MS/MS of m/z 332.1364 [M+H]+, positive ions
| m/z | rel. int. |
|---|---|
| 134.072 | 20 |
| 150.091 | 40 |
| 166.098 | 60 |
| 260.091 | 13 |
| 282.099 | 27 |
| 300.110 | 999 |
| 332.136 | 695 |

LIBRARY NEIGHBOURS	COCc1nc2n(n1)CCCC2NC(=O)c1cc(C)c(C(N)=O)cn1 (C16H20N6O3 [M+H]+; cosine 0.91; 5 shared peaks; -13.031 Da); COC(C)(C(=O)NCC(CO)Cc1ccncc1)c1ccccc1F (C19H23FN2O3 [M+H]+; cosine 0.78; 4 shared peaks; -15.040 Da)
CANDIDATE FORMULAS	C14H22ClN3O4 (-2.3 ppm), C13H22FN5S2 (-2.8 ppm), C15H17N5O4 (+3.2 ppm), C14H21NO8 (+7.3 ppm), C9H26N5O2PS2 (+7.8 ppm); 54 CHNOPSFCl formulas within 10 ppm
FORMULA	C15H17N5O4
NEUTRAL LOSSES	CH4O (methanol) to 300.110
SMILES	C1(NC(=O)c2ccc(C(=O)O)cn2)CCCn2nc(COC)nc21
INSTRUMENT	Bruker timsTOF Pro 2
COLLISION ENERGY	20 eV
CCS	179.7
